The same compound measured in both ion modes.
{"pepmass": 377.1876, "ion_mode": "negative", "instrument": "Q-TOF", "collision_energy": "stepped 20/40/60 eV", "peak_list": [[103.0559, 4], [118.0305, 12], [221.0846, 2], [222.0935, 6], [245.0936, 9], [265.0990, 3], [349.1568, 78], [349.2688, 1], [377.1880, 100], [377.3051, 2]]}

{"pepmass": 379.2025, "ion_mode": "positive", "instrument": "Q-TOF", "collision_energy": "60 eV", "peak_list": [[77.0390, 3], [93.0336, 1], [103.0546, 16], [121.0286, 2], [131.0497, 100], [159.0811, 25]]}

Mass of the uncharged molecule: 378.1949 from 377.1876 as [M-H]-; 378.1952 from 379.2025 as [M+H]+.
{"formula": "C23H26N2O3", "fragments": "from the [M+H]+ precursor, 159.0811 C11H11O+; 131.0497 C9H7O+; 103.0546 C8H7+", "smiles": "O=C(Nc1ccc(C(=O)NC2CCOCC2)cc1)c1ccc(C2CCC2)cc1"}
